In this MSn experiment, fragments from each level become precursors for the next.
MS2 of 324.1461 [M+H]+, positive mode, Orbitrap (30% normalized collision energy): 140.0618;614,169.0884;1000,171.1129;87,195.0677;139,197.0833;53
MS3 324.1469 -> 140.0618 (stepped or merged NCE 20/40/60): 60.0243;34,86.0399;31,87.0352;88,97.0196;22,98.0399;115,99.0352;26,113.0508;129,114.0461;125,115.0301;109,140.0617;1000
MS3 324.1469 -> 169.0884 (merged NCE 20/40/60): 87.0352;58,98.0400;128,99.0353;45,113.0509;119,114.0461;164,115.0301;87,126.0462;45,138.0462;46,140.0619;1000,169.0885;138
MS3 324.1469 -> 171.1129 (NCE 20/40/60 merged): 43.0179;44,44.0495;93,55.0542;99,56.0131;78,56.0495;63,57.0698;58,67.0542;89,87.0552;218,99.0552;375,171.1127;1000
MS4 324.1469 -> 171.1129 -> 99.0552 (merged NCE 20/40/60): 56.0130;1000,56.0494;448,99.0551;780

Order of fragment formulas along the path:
C14H19FN5O3+ -(C8H12N2O3)-> C6H7FN3+
C14H19FN5O3+ -(C7H9NO3)-> C7H10FN4+
C14H19FN5O3+ -(C6H4FN3O)-> C8H15N2O2+ -(C4H8O)-> C4H7N2O+
Question: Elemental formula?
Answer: C14H18FN5O3
Question: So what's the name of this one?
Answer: 4-(5-Fluoropyrimidin-2-yl)-N-(oxan-4-yl)-3-oxopiperazine-1-carboxamide
Question: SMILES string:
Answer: O=C(NC1CCOCC1)N1CCN(c2ncc(F)cn2)C(=O)C1
